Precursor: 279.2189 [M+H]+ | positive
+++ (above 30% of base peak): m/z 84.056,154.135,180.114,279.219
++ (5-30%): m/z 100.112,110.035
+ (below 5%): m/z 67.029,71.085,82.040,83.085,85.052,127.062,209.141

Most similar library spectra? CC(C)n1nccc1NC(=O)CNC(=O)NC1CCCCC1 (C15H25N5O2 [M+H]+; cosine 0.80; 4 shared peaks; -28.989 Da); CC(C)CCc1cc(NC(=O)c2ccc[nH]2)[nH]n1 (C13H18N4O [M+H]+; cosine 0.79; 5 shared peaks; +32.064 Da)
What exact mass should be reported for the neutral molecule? 278.2107
Candidate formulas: C13H31N2O2P (-2.5 ppm), C15H26N4O (+3.5 ppm), C14H30O5 (+8.3 ppm), C8H23FN10 (+9.0 ppm); 7 CHNOPSFCl formulas within 10 ppm
Empirical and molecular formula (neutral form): C15H26N4O
Assign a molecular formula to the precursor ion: C15H27N4O+
Annotation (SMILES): CC(C)CCn1nccc1NC(=O)NC1CCCCC1
Instrument: Bruker timsTOF Pro 2
Which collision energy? stepped 20/40/60 eV
Collision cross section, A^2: 176.3
